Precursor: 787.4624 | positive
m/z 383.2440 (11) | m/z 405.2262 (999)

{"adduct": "[2M+Na]+", "formula": "C22H30N4O2", "fragments": "405.2262 C22H30N4NaO2+", "instrument": "Bruker timsTOF Pro 2", "collision_energy": "40 eV", "ccs": "270.3"}
